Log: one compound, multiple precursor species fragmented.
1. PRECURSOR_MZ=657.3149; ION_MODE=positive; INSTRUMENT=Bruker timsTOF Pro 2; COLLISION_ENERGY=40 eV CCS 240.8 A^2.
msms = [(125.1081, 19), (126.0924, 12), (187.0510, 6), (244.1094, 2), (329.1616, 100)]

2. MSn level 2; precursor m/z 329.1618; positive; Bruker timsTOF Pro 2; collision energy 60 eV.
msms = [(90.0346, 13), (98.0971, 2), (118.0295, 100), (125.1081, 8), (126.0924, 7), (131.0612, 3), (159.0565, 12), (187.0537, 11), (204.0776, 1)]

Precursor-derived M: 328.1538 from 657.3149 as [2M+H]+, 328.1545 from 329.1618 as [M+H]+.
Question: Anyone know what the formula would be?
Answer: C17H20N4O3
Question: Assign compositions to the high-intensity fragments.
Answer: from the [2M+H]+ precursor, 329.1616 C17H21N4O3+; 187.0510 C10H7N2O2+; 126.0924 C7H12NO+; 125.1081 C7H13N2+
Question: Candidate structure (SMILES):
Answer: Cc1nc2cc(C(=O)NC(C)CN3CCCC3=O)ccc2c(=O)[nH]1
